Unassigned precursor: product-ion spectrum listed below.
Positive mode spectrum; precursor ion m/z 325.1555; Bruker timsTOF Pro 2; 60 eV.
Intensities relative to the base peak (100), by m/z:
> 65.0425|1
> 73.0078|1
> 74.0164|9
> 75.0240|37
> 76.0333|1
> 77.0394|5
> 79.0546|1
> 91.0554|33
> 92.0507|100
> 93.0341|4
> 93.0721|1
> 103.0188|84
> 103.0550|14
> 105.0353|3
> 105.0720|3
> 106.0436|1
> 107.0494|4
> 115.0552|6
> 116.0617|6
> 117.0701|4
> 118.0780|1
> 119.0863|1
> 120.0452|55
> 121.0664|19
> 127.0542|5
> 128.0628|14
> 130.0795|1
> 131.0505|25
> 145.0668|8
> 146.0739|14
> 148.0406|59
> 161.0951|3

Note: [M+H]+ assumed; M = 325.1555 - 1.0073 = 324.1482 Da.
At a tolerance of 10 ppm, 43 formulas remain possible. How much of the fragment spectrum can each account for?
C12H20N8OS +0.4 ppm, 100%
C16H21FN2O4 -1.0 ppm, 100%
C19H20N2O3 +2.6 ppm, 100%
Coverage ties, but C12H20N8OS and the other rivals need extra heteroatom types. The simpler C19H20N2O3 is right (+2.6 ppm; RDBE 11).
Breaking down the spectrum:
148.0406 C8H6NO2+, loss of C11H15NO
131.0505 C9H7O+, loss of C10H14N2O2
121.0664 C8H9O+, loss of C11H12N2O2
120.0452 C7H6NO+, loss of C12H15NO2
103.0550 C8H7+, loss of C11H14N2O3
103.0188 C7H3O+, loss of C12H18N2O2
92.0507 C6H6N+, loss of C13H15NO3
91.0554 C7H7+, loss of C12H14N2O3; benzyl/tropylium
75.0240 C6H3+, loss of C13H18N2O3
Fragmentation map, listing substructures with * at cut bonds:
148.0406 *C(=O)c1cccc(C(N)=O)c1
131.0505 *CC(*)c1ccccc1OC
121.0664 *C(*)c1ccccc1OC
120.0452 *c1cccc(C(N)=O)c1
Conclusion: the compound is COc1ccccc1C1CCCN1C(=O)c1cccc(C(N)=O)c1, formula C19H20N2O3.
